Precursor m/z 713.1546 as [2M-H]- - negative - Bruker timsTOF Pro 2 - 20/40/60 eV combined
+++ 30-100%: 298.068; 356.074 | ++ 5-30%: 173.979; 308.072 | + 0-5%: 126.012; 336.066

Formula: C14H16FN3O5S
Smiles: CCN(c1cnn(C)c1)S(=O)(=O)c1ccc(OCC(=O)O)c(F)c1
